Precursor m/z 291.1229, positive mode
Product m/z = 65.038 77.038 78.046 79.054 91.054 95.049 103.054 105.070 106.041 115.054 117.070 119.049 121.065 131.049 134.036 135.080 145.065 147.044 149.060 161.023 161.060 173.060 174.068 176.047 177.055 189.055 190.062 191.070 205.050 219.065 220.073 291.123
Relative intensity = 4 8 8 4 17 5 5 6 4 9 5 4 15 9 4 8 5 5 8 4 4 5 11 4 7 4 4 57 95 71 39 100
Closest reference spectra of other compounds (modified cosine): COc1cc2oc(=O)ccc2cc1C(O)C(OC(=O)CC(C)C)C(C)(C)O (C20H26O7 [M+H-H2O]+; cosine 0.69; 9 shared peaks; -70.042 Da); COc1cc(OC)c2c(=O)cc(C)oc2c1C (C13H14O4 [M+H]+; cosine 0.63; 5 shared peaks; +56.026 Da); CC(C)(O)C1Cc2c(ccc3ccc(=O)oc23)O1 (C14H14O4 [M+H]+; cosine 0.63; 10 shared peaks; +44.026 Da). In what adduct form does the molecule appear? [M+H]+. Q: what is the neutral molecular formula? C16H18O5. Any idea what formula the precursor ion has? C16H19O5+. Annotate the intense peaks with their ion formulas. 219.065 C12H11O4+, 205.050 C11H9O4+, 191.070 C11H11O3+. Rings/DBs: 8. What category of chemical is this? Phenylpropanoids and polyketides / Coumarins and derivatives. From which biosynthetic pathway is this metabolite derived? Shikimates and Phenylpropanoids; Coumarins; Simple coumarins. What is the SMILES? c12cc(OC)c(CC(O)C(=C)C)c(OC)c1ccc(=O)o2. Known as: (-)-Toddanol. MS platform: Orbitrap ID-X, MSn scans merged into one pseudo-MS2. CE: merged NCE 20/40/45/60.
